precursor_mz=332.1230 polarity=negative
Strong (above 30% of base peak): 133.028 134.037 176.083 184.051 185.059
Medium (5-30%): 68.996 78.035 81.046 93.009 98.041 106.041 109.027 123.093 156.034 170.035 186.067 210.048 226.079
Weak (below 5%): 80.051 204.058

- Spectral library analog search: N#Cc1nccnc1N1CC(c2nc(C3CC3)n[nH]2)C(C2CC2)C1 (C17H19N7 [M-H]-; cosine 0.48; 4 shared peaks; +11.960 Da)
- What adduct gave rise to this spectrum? [M-H]-
- exact_mass_neutral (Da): 333.1300
- Formulas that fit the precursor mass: C14H18F3N3O3 (+0.8 ppm), C19H21ClFNO (+2.1 ppm), C20H16FN3O (+7.6 ppm); 52 CHNOPSFCl formulas within 10 ppm
- Formula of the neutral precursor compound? C14H18F3N3O3
- Label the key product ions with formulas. 176.083 C9H10N3O-; 133.028 C6H4F3-; 123.093 C7H11N2-; 109.027 C4H4F3-; 106.041 C5H4N3-; 81.046 C4H5N2-; 68.996 CF3-
- Structural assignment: Cc1c(C(=O)N2CCC(C(=O)O)(C(F)(F)F)C2)cnn1C(C)C
- MS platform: Bruker timsTOF Pro 2
- CE: 60 eV
- CCS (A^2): 174.8
